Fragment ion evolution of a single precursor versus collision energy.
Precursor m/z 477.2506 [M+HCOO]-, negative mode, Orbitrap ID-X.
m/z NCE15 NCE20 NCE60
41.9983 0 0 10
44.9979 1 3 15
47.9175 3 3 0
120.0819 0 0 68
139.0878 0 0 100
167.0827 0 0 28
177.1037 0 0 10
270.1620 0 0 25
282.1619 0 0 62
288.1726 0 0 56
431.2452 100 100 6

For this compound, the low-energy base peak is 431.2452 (C26H31N4O2-) and the high-energy base peak is 139.0878 (C7H11N2O-).
Fragment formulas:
431.2452 C26H31N4O2-, 288.1726 C16H22N3O2-, 282.1619 C17H20N3O-, 270.1620 C16H20N3O-, 167.0827 C8H11N2O2-, 139.0878 C7H11N2O-, 120.0819 C8H10N-, 41.9983 CNO-
Assigned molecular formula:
C26H32N4O2
What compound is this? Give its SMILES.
Cc1cc(C)cc(NC(=O)CN2CCC(C(=O)NCCc3c[nH]c4ccccc34)CC2)c1
